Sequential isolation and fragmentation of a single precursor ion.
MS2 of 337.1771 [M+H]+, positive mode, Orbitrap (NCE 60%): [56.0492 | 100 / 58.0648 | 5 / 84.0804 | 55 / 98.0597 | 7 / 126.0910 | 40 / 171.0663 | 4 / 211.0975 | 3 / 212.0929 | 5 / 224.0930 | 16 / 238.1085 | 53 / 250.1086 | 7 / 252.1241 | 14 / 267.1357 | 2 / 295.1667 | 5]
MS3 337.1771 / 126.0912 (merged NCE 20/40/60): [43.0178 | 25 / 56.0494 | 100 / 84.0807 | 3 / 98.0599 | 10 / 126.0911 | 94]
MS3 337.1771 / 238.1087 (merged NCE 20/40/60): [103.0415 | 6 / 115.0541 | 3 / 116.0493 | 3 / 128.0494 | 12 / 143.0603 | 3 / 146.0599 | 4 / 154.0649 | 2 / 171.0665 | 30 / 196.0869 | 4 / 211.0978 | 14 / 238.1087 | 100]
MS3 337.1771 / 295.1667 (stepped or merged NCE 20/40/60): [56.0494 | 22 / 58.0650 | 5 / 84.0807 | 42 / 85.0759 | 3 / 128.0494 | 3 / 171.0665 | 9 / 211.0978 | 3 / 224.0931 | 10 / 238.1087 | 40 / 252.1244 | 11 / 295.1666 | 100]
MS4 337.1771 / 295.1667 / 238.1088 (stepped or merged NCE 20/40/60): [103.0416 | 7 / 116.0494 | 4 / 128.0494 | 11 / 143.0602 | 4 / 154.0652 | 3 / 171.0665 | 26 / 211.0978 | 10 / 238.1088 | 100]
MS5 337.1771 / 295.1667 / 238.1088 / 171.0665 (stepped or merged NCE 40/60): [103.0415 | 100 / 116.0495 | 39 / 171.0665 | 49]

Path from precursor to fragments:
C18H21N6O+, minus C11H9N5 gives C7H12NO+
C18H21N6O+, minus C5H9NO gives C13H12N5+
C18H21N6O+, minus C2H2O gives C16H19N6+, minus C3H7N gives C13H12N5+, minus C4H5N gives C9H7N4+
1. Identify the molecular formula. C18H20N6O
2. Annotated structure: c1cccc(-c2cc(N3CCCN(C(C)=O)CC3)n3ncnc3n2)c1
